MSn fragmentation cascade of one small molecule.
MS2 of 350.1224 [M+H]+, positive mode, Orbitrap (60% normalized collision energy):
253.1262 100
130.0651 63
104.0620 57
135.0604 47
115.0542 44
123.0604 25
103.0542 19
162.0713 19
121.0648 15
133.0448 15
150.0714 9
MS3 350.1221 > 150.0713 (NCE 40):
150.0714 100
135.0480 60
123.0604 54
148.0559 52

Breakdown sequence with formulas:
C18H21FNO3S+ -(C9H12O3S)-> C9H9FN+
Predicted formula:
C18H20FNO3S
Any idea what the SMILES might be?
c1cc(C(O)CN2CCc3ccc(F)cc3C2)ccc1S(C)(=O)=O
